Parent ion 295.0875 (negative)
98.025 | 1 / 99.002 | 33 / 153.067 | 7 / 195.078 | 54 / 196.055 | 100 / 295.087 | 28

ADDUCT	[M-H]-
FORMULA	C12H16N4O3S
FRAGMENTS	196.055 C8H10N3OS-; 195.078 C9H11N2O3-; 153.067 C7H9N2O2-; 99.002 C3H3N2S-
RDBE	7
SMILES	CC(=O)NCC(=O)N1CCCC1C(=O)Nc1nccs1
INSTRUMENT	Bruker timsTOF Pro 2
COLLISION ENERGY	20 eV
